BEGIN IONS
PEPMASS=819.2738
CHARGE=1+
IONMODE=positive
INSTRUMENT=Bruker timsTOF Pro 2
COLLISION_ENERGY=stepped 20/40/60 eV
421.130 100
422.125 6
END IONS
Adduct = [2M+Na]+
Formula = C20H22N4O3S
Fragments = 421.130 C20H22N4NaO3S+
Rdbe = 12
